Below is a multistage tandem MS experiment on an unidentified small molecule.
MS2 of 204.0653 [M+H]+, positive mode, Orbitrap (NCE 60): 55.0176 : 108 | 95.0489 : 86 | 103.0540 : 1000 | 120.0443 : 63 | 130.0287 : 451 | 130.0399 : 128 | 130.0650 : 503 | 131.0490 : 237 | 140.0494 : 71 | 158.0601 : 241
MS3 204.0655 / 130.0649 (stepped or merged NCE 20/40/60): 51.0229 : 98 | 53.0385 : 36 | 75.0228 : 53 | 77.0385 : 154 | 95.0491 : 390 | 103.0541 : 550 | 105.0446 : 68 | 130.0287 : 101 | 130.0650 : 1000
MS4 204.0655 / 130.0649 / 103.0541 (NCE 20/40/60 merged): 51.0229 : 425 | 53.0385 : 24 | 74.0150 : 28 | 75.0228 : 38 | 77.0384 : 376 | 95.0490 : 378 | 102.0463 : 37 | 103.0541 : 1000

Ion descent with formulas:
C11H10NO3+, minus C2H2O3 gives C9H8N+, minus CHN gives C8H7+
Formula: C11H9NO3
Smiles: Cc1c(C(=O)O)[nH]c(=O)c2ccccc12
